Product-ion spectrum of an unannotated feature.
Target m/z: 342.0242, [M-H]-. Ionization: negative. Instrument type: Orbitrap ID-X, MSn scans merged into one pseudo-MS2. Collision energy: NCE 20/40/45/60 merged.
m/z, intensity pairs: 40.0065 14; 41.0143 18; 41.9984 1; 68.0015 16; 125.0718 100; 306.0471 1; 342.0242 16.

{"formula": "C14H15Cl2N3OS", "smiles": "CCCCC(=O)Nc1nnc(Cc2ccc(Cl)cc2Cl)s1"}
